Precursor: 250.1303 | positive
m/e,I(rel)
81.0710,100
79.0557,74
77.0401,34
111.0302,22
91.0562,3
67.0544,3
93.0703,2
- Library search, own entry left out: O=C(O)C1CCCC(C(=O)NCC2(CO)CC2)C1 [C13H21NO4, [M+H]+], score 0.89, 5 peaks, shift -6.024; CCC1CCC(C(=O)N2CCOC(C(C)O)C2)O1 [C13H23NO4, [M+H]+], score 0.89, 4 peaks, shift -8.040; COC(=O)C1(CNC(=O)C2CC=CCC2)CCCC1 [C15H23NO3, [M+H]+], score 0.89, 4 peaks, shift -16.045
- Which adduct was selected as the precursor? [M+H]+
- Neutral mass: 249.1226
- Which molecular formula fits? C11H15N5O2
- Write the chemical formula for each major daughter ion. 81.0710 C6H9+; 79.0557 C6H7+; 77.0401 C6H5+
- Groups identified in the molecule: amide
- Candidate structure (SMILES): NC(=O)c1[nH]nnc1NC(=O)CC1C=CCCC1
- Instrument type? Bruker timsTOF Pro 2
- Collision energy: 60 eV
- Collision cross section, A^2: 155.9
